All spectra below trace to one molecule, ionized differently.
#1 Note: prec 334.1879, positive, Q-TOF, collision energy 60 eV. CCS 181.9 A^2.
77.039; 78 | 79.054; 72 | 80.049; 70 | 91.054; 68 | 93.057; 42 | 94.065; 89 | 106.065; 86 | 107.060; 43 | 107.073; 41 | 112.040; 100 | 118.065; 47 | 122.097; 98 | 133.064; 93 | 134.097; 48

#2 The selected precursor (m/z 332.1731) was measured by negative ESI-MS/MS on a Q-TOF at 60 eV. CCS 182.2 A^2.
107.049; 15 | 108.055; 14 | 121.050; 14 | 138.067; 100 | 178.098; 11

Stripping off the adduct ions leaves 333.1806 from 334.1879 as [M+H]+; 333.1804 from 332.1731 as [M-H]-.
Molecular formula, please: C16H23N5O3. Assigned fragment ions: from the [M-H]- precursor, 178.098 C9H12N3O-; 138.067 C6H8N3O-; 108.055 C5H6N3-. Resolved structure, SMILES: COCc1n[nH]c(C2CN(Cc3cc(OC)no3)CC2C2CC2)n1.
